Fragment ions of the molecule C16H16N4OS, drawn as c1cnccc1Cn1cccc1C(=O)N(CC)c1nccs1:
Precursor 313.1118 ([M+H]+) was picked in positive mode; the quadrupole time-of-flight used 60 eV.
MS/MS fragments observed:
92.0505 100
103.0551 17
129.0559 21
130.0660 78
142.0532 12
155.0611 30
156.0689 84
157.0768 49
168.0688 12
183.0558 14
184.0640 67
185.0709 38
Collision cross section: 171.6
